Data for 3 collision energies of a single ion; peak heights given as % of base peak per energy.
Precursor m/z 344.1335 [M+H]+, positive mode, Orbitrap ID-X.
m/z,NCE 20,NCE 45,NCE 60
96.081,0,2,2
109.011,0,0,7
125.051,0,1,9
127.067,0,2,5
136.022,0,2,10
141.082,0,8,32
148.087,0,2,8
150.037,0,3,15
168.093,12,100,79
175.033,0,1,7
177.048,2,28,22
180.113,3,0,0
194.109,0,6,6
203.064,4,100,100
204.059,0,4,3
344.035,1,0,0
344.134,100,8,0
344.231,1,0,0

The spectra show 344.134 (C17H19FN5S+) as the strongest signal at low energy, with 203.064 (C11H11N2S+) taking its place at high energy.
Question: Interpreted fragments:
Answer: 203.064 C11H11N2S+, 177.048 C9H9N2S+, 168.093 C8H11FN3+, 136.022 C7H6NS+
Question: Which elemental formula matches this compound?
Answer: C17H18FN5S
Question: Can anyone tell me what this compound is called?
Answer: 2-[4-(5-fluoro-2,6-dimethylpyrimidin-4-yl)piperazin-1-yl]-1,3-benzothiazole
Question: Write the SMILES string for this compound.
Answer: Cc1nc(C)c(F)c(N2CCN(c3nc4ccccc4s3)CC2)n1
